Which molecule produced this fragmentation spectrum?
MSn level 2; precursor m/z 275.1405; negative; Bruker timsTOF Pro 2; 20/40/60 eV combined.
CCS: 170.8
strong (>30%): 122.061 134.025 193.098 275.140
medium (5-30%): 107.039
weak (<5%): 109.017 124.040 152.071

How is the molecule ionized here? [M-H]-
Main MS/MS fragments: 193.098 C10H13N2O2-, 134.025 C7H4NO2-, 122.061 C7H8NO-
Lost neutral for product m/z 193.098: C5H6O
Formula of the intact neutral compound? C15H20N2O3
Can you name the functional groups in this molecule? amide, methoxy, benzene ring
Propose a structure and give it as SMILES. COc1cccc(NC(=O)CN(C)C(=O)C2CCC2)c1
